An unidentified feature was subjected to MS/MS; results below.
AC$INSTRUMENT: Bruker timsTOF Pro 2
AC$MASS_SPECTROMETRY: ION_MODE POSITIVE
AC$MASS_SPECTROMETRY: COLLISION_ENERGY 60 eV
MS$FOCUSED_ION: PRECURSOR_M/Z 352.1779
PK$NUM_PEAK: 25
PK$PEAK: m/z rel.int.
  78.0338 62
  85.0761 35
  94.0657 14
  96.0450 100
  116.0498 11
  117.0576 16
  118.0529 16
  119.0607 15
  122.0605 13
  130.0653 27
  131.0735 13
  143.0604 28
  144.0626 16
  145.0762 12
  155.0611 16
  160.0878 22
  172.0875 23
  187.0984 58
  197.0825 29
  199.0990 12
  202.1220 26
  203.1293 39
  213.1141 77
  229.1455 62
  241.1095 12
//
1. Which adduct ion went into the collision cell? [M+H]+
2. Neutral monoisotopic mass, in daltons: 351.1695
3. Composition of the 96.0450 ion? C5H6NO+
4. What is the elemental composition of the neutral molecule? C19H21N5O2
5. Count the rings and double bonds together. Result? 12
6. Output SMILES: c1cccc(-c2nc(C(C)C)n[nH]2)c1NC(=O)C(C)Oc1cccnc1
